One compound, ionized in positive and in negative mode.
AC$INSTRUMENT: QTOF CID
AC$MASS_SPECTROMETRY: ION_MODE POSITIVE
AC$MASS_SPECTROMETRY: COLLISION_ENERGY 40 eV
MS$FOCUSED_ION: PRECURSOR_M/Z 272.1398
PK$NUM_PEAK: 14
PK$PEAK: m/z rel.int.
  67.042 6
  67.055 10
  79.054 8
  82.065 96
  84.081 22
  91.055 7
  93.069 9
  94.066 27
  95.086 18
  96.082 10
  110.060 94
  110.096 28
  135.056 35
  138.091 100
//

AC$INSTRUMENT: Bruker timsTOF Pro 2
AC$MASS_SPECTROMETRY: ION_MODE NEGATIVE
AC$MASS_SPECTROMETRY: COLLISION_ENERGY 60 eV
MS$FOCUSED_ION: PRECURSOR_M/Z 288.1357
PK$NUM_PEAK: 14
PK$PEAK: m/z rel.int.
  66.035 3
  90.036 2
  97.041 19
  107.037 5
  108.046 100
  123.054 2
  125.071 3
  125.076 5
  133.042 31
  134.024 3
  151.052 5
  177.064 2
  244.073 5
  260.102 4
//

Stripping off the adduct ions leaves 289.1431 from 272.1398 as [M+H-H2O]+; 289.1430 from 288.1357 as [M-H]-.
{"formula": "C15H19N3O3", "fragments": "from the [M+H-H2O]+ precursor, 138.091 C8H12NO+; 135.056 C7H7N2O+; 110.096 C7H12N+; 110.060 C6H8NO+; 82.065 C5H8N+", "smiles": "Cc1ccc(C(=O)NC2CCC(=O)NC23CCC3)c(=O)[nH]1"}
